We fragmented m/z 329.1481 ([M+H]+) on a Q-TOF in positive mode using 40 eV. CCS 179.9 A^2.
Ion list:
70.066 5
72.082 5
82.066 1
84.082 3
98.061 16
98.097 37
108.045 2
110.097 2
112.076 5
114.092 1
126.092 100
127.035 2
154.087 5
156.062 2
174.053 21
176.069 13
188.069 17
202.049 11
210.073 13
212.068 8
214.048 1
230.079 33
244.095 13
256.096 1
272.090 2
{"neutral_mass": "328.1399", "precursor_ion": "C16H20F3N2O2+", "fragments": "230.079 C11H11F3NO+; 126.092 C7H12NO+; 98.097 C6H12N+", "formula": "C16H19F3N2O2", "rdbe": "7", "smiles": "CCN1CC(C(=O)Nc2ccc(C)c(C(F)(F)F)c2)CCC1=O", "name": "1-ethyl-N-[4-methyl-3-(trifluoromethyl)phenyl]-6-oxopiperidine-3-carboxamide"}
